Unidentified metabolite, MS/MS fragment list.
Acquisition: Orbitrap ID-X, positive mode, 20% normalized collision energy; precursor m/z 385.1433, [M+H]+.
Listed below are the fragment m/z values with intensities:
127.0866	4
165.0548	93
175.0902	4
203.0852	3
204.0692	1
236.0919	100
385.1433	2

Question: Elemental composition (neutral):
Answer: C17H24N2O6S
Question: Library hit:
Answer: N-((3,4-dimethoxyphenyl)carbonyl)-beta-alanylmethionine
Question: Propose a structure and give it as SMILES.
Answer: COc1ccc(C(=O)NCCC(=O)NC(CCSC)C(=O)O)cc1OC
